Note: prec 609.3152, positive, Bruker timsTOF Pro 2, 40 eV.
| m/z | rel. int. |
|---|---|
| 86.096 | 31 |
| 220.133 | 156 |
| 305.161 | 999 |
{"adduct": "[2M+H]+", "formula": "C15H20N4O3", "fragments": "305.161 C15H21N4O3+, 220.133 C13H18NO2+, 86.096 C5H12N+", "smiles": "c12ccccc1OCC(CN(CCC)Cc1nc(=O)[nH][nH]1)O2"}
